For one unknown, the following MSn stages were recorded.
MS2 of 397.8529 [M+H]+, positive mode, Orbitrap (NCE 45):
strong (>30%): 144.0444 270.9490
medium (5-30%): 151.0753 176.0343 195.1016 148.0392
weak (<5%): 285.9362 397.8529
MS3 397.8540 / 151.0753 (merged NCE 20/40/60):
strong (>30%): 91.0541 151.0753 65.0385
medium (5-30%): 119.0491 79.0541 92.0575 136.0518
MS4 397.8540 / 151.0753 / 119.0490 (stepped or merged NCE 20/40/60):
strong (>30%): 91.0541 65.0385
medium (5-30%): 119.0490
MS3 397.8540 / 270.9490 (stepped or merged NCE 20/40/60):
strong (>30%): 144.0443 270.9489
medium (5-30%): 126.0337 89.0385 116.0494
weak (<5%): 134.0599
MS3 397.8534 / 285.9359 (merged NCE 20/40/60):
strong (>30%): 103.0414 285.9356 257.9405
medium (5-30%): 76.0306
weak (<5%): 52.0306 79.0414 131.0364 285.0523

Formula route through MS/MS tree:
C9H6I2NO+, minus I gives C9H6INO+
{"formula": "C9H5I2NO", "smiles": "c1(I)cc(I)c(O)c2ncccc12", "name": "iodoquinol"}
